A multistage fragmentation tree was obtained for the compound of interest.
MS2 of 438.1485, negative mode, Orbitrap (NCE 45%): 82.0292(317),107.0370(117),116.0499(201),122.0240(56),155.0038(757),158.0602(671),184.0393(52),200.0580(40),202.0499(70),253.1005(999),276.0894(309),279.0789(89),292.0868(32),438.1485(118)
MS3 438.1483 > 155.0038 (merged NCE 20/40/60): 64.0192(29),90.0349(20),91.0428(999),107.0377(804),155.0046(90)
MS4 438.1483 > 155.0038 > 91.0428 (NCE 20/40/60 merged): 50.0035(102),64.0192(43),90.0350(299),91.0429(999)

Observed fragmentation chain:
C23H24N3O4S- -(C17H19N2O2)-> C6H5NO2S- -(O2S)-> C6H5N-
- Adduct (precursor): [M-H]-
- Top-ranked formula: C23H25N3O4S
- What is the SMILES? Cc1onc(-c2ccccc2)c1C(=O)Nc1ccc(S(=O)(=O)N2CCC(C)CC2)cc1
